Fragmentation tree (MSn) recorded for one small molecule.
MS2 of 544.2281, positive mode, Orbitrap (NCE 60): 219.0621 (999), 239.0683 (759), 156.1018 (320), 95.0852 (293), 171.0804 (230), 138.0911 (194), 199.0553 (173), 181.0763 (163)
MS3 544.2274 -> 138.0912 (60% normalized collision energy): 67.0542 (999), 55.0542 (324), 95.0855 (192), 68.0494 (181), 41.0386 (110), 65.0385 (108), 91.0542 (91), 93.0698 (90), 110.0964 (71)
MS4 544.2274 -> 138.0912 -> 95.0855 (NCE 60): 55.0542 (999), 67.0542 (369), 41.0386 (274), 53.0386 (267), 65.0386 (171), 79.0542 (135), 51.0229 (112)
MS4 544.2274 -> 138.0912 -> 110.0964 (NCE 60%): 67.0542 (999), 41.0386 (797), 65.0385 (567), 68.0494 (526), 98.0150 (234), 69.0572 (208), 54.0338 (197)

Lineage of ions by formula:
C28H32F6NO3+ -(C20H20F6O2)-> C8H12NO+ -(CHNO)-> C7H11+
C28H32F6NO3+ -(C20H20F6O2)-> C8H12NO+ -(CO)-> C7H12N+
adduct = [M+H]+
formula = C28H31F6NO3
name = Autotaxin modulator 1
smiles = CC(c1ccc2ccc(OC3CCC(C(F)(F)F)CC3)c(C(F)(F)F)c2c1)N1C2CCC1CC(C(=O)O)C2
